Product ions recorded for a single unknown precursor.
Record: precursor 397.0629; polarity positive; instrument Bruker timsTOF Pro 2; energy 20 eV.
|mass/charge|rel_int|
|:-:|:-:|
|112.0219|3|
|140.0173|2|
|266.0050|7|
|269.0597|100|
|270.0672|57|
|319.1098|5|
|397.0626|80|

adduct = [M+H]+
fragments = 269.0597 C11H13N2O4S+, 266.0050 C12H9ClNO2S+, 112.0219 C5H6NS+
formula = C17H17ClN2O5S
rdbe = 10
smiles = Cc1nc(COc2ccc(Cl)cc2)sc1C(=O)N1CCOC(C(=O)O)C1
